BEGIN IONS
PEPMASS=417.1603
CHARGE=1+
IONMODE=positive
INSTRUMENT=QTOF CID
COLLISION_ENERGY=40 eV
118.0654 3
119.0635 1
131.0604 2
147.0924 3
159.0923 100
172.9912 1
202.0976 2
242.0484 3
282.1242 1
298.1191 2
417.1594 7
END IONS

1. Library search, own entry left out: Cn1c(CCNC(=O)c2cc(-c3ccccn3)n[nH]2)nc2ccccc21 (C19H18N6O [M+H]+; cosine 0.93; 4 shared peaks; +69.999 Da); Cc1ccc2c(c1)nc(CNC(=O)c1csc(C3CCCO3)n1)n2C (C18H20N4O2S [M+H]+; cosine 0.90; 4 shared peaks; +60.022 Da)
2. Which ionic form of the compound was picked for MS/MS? [M+H]+
3. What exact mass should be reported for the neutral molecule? 416.1518
4. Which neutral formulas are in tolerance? C20H24N4O4S (+2.9 ppm), C23H21ClN6 (+3.4 ppm), C23H20F4N2O (+4.4 ppm), C14H27Cl2FN6O3 (+5.9 ppm); 170 CHNOPSFCl formulas within 10 ppm
5. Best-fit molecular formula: C20H24N4O4S
6. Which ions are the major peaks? 242.0484 C10H12NO4S+, 159.0923 C10H11N2+, 147.0924 C9H11N2+
7. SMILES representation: CCn1c(CNC(=O)c2cc(S(=O)(=O)N3CCCC3)c(C)o2)nc2ccccc21
